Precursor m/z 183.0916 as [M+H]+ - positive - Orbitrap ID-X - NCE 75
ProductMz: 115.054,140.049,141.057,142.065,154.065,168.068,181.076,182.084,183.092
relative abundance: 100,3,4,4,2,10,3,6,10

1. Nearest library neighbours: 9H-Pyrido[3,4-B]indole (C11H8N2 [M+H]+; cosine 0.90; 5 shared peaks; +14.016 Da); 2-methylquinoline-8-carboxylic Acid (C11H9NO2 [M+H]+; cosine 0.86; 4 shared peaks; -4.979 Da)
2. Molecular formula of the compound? C12H10N2
3. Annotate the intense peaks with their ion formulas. 182.084 C12H10N2+, 168.068 C11H8N2+
4. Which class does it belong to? Alkaloids and derivatives > Harmala alkaloids
5. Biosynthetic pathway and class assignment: Alkaloids; Tryptophan alkaloids; Carboline alkaloids
6. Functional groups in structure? benzene ring; pyridine; indole
7. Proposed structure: Cc1nccc2c1[nH]c1ccccc12
8. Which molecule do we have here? Harman
9. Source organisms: Passiflora incarnata, Tribulus terrestris, Passiflora edulis and others
